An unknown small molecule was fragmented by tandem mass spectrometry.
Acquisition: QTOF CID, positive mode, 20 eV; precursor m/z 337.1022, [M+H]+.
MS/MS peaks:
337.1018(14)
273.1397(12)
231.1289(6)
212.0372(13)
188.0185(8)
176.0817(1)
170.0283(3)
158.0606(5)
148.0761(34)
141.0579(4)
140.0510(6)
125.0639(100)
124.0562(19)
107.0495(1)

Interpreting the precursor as [M+H]+ gives M = 337.1022 - 1.0073, i.e. 336.0949 Da.
There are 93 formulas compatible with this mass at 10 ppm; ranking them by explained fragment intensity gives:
C16H17FN2O3S +1.6 ppm, 100%
C13H18F2N2O4S -1.8 ppm, 100%
C9H17FN8OS2 -0.5 ppm, 95%
C16H15ClF2N4 -1.2 ppm, 95%
C11H18ClFN6OS +4.1 ppm, 95%
No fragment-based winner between C16H17FN2O3S and C13H18F2N2O4S; C16H17FN2O3S is assigned (+1.6 ppm, RDBE 9).
Explaining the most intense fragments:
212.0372 C9H10NO3S+, loss of C7H8FN
188.0185 C7H7FNO2S+, loss of C9H11NO
148.0761 C9H10NO+, loss of C7H8FNO2S
124.0562 C7H7FN+, loss of C9H11NO3S
Assign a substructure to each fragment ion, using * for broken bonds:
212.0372 *S(=O)(=O)c1ccc(C)c(NC(C)=O)c1
188.0185 *S(=O)(=O)Nc1ccc(C)c(F)c1
148.0761 *c1ccc(C)c(NC(C)=O)c1
124.0562 *Nc1ccc(C)c(F)c1
Solution: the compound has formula C16H17FN2O3S and SMILES CC(=O)Nc1cc(S(=O)(=O)Nc2ccc(C)c(F)c2)ccc1C.
